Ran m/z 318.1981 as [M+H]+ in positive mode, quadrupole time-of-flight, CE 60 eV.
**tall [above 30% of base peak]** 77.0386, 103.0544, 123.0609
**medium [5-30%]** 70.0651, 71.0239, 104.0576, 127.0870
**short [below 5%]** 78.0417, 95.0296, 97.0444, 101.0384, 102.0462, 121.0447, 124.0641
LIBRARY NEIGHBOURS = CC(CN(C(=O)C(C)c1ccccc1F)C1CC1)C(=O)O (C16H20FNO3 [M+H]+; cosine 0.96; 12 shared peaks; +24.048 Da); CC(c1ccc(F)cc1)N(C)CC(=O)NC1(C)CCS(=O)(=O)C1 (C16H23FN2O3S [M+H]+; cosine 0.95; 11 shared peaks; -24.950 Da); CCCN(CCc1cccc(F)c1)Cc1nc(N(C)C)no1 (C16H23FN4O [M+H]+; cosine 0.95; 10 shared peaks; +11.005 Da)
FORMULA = C18H24FN3O
PRECURSOR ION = C18H25FN3O+
RDBE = 8
SMILES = CC(c1ccccc1F)N(Cc1nnc(C(C)(C)C)o1)C1CC1
